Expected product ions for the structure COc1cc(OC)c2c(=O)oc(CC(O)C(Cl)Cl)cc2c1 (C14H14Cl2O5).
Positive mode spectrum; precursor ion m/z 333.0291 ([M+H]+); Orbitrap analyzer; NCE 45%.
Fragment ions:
productMz <- c(149.060, 163.075, 175.076, 177.055, 188.083, 191.070, 193.086, 203.070, 205.050, 206.058, 215.071, 220.073, 221.081, 225.031, 251.047, 333.029)
I <- c(17, 17, 7, 9, 11, 100, 7, 10, 25, 9, 10, 18, 7, 22, 15, 8)
